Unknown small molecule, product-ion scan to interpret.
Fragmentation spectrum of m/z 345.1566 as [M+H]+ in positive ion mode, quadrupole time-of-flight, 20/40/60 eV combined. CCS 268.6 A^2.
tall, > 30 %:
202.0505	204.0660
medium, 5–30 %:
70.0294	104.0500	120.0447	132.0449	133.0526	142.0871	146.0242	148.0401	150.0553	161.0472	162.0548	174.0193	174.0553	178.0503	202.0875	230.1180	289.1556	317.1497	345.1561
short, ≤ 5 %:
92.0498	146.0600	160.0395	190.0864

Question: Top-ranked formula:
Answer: C17H20N4O4
Question: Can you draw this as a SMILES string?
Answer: CCC1CN(C(=O)c2cn(-c3ccc4c(c3)OCCO4)nn2)CCO1
Question: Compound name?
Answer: 4-[1-(2,3-dihydro-1,4-benzodioxin-6-yl)-1H-1,2,3-triazole-4-carbonyl]-2-ethylmorpholine
